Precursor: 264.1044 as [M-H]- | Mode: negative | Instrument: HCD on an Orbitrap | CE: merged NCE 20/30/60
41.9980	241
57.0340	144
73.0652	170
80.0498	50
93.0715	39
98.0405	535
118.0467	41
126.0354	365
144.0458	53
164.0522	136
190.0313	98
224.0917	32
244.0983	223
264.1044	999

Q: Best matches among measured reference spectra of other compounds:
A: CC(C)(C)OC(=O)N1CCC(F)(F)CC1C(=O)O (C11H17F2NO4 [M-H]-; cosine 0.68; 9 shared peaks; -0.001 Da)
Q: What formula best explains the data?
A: C11H17F2NO4
Q: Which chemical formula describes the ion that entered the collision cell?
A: C11H16F2NO4-
Q: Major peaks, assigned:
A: 244.0983 C11H15FNO4-, 98.0405 C5H5FN-, 41.9980 CNO-
Q: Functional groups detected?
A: carboxylic acid; carbamate; pyrrolidine
Q: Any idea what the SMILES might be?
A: CC(C)(C)OC(=O)N1CC(F)(F)CC1(C)C(=O)O
